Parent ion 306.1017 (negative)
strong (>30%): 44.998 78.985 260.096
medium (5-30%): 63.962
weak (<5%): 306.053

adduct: [M+HCOO]-
candidate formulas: C11H19NO4S (+0.1 ppm), C14H16ClN3 (+0.9 ppm), C8H17F2NO6 (+4.2 ppm); 7 CHNOPSFCl formulas within 5 ppm
formula: C11H19NO4S
groups: amide, sulfone
smiles: C(C1(C(=O)NC2CCCC2)COC1)S(C)(=O)=O
instrument: Orbitrap ID-X
collision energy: merged NCE 15/20/60
